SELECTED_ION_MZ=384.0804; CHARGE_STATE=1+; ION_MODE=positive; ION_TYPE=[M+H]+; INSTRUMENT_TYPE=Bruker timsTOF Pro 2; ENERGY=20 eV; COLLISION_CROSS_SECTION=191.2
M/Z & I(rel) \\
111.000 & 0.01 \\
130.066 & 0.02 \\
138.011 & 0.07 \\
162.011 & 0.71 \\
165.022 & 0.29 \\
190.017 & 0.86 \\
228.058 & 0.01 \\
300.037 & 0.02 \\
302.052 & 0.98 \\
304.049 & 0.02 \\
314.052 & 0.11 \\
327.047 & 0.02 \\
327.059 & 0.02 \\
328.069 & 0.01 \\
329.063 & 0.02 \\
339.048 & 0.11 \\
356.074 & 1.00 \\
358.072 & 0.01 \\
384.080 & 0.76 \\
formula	C17H14ClN7S
smiles	Cc1ccc(-n2c(SCc3nnn[nH]3)nnc2-c2cccc(Cl)c2)cc1
